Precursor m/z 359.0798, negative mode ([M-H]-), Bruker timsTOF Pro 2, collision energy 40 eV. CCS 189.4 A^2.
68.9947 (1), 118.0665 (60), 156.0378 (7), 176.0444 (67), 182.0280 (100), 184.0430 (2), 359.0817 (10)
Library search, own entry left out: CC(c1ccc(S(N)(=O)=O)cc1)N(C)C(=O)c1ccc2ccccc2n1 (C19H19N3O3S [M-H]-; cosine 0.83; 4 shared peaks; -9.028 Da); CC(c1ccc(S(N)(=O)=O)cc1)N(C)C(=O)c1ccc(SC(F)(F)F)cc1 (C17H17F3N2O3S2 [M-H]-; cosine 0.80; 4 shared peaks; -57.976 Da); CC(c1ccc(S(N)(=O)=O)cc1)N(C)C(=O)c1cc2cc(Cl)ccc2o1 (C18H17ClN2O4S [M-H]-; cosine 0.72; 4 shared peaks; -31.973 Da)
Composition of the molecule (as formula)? C14H15F3N4O2S
Peak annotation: 182.0280 C8H8NO2S-, 176.0444 C6H5F3N3-, 156.0378 C6H4F2N3-
Structure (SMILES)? CC(c1ccc(S(N)(=O)=O)cc1)N(C)c1nccc(C(F)(F)F)n1
Compound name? 4-(1-{methyl[4-(trifluoromethyl)pyrimidin-2-yl]amino}ethyl)benzene-1-sulfonamide
